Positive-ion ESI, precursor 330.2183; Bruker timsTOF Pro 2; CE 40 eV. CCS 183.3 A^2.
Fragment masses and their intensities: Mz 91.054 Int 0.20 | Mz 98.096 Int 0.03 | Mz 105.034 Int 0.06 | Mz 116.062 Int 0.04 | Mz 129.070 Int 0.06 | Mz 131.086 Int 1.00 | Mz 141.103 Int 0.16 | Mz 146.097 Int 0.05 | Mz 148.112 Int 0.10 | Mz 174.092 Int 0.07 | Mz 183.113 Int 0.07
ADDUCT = [M+H]+
FORMULA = C19H27N3O2
SMILES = CC(=O)N1CCC(CNC(=O)N2CCC(c3ccccc3)C2)CC1
